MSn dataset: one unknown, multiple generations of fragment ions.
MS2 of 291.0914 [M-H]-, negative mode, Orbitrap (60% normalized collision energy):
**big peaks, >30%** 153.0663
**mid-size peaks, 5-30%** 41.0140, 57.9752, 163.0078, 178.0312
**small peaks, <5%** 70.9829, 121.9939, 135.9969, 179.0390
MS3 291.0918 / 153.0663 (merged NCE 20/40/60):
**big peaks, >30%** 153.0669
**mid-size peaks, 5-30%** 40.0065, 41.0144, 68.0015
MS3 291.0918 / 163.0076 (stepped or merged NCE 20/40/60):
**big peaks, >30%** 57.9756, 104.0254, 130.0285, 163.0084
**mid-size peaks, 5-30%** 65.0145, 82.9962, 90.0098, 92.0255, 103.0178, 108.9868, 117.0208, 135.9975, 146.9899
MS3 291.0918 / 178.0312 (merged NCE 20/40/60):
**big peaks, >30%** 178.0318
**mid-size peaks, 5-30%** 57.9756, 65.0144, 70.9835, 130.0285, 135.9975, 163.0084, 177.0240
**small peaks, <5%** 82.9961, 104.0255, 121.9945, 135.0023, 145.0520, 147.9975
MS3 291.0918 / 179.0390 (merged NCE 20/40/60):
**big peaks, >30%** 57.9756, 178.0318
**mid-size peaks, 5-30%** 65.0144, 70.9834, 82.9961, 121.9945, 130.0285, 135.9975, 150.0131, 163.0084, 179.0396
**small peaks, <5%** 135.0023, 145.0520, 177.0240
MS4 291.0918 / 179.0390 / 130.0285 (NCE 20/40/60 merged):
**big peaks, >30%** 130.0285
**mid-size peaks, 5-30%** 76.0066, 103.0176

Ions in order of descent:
C13H15N4O2S-, minus C7H12O2 gives C6H3N4S-
C13H15N4O2S-, minus C6H8O2 gives C7H7N4S-
Which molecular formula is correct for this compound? C13H16N4O2S. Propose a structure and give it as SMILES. Cn1cc(-c2csc(NC(=O)C3CCOCC3)n2)cn1.
